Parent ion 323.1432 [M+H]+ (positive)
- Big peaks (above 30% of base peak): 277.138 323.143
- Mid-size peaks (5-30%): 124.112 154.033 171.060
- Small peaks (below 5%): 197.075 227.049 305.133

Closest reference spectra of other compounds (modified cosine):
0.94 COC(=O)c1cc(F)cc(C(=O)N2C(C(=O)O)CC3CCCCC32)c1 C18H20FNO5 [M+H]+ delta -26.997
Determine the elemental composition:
C16H22N2O3S
Q: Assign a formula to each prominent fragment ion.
277.138 C15H21N2OS+, 197.075 C9H13N2OS+, 171.060 C7H11N2OS+, 154.033 C7H8NOS+, 124.112 C8H14N+
Structure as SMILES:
CC(C)c1nc(C(=O)N2C(C(=O)O)CC3CCCCC32)cs1
Can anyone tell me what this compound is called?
1-[2-(propan-2-yl)-1,3-thiazole-4-carbonyl]-octahydro-1H-indole-2-carboxylic acid
Which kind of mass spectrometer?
Bruker timsTOF Pro 2
Collision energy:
20 eV
Collision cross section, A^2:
175.7
